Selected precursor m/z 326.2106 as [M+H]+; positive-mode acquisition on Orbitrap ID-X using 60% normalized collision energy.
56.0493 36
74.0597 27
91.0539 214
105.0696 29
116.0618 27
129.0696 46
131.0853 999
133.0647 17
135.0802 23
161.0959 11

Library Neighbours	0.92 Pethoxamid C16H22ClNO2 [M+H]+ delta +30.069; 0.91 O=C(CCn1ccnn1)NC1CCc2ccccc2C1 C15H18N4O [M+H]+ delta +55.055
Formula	C21H27NO2
Rdbe	9
Smiles	CCc1ccccc1OCC(O)CNC1CCCc2ccccc21
